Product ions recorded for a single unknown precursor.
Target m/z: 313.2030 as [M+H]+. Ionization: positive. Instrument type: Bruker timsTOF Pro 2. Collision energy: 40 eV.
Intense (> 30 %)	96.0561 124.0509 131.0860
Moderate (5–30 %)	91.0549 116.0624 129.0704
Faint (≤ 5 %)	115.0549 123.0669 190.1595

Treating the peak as [M+H]+ leaves a neutral of 313.2030 - 1.0073 = 312.1957 Da.
Formula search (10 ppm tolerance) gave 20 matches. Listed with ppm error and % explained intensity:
C15H25FN4O2 -1.4 ppm, 96%
C18H24N4O +2.3 ppm, 100%
C15H28N4OS -8.5 ppm, 96%
Most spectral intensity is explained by C18H24N4O; it sits at +2.3 ppm with RDBE 9.
Interpreting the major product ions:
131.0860 C10H11+, loss of C8H14N4O
129.0704 C10H9+, loss of C8H16N4O
124.0509 C5H6N3O+, loss of C13H19N
96.0561 C4H6N3+, loss of C14H19NO
91.0549 C7H7+, loss of C11H18N4O; benzyl/tropylium
Product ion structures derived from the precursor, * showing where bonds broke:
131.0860 *C1CCc2ccccc2C1
129.0704 *C1CCc2ccccc2C1
124.0509 *C(=O)CCc1nnc[nH]1
96.0561 *CCc1nnc[nH]1
Structure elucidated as C1CC(N(CCC)C(=O)CCc2nnc[nH]2)Cc2ccccc21; its formula is C18H24N4O.
